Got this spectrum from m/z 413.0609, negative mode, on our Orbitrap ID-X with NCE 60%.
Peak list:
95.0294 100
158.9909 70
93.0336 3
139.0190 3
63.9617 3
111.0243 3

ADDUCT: [M-H]-
FORMULA: C20H15FN2O5S
GROUPS: sulfone, methoxy, aniline nitrogen, benzene ring, furan, aryl fluoride
SMILES: COc1ccc(Nc2oc(-c3ccco3)nc2S(=O)(=O)c2ccc(F)cc2)cc1
